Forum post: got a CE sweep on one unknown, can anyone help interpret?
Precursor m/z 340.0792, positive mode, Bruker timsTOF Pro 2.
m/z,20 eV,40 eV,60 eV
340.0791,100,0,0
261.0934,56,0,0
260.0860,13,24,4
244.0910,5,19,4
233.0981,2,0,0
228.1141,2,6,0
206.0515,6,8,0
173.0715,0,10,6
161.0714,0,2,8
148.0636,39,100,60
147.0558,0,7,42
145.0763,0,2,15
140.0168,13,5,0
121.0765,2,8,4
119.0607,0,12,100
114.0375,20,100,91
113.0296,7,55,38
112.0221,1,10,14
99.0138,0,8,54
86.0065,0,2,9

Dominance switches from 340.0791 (C14H18N3O3S2+) to 119.0607 (C7H7N2+) across the collision energy range.
1. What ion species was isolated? [M+H]+
2. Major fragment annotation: 261.0934 C13H15N3OS+, 260.0860 C13H14N3OS+, 244.0910 C13H14N3S+, 148.0636 C8H8N2O+, 147.0558 C8H7N2O+, 140.0168 C6H6NOS+, 119.0607 C7H7N2+, 114.0375 C5H8NS+
3. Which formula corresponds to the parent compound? C14H17N3O3S2
4. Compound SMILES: CCc1ncc(C(=O)Nc2ccccc2N(C)S(C)(=O)=O)s1
5. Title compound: 2-ethyl-N-[2-(N-methylmethanesulfonamido)phenyl]-1,3-thiazole-5-carboxamide
